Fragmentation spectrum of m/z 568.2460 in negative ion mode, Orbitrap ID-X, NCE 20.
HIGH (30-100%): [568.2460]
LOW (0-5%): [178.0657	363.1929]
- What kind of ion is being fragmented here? [M-H]-
- From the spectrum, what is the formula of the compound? C31H32FN7O3
- Calc. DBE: 19
- Assigned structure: CN(C)C(=O)c1cc2cnc(Nc3ccc(NC(=O)C4(C(=O)Nc5ccc(F)cc5)CC4)cc3)nc2n1C1CCCC1
- Title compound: CDK9-IN-8
